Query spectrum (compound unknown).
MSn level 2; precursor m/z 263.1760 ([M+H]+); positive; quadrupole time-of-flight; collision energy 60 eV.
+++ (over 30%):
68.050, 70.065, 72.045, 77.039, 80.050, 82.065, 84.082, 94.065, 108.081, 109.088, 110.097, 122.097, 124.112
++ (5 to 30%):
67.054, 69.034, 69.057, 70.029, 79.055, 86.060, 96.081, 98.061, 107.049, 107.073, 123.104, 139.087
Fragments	124.112 C8H14N+, 110.097 C7H12N+, 108.081 C7H10N+, 94.065 C6H8N+, 68.050 C4H6N+
Formula	C15H22N2O2
Rdbe	6
Smiles	CC(C)(CN1CCC(C(N)=O)C1)Oc1ccccc1
